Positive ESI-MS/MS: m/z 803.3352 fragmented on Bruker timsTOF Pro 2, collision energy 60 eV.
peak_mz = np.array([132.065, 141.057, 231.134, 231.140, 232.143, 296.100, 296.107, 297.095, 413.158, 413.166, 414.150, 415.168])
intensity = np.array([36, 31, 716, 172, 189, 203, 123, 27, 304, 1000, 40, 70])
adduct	[2M+Na]+
neutral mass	390.1726
formula	C19H26N4O3S
fragments	296.107 C13H18N3O3S+
smiles	CCC(C)NC(=O)Cn1nc(C)c(S(=O)(=O)N2CCc3ccccc32)c1C
name	N-(butan-2-yl)-2-[4-(2,3-dihydro-1H-indole-1-sulfonyl)-3,5-dimethyl-1H-pyrazol-1-yl]acetamide
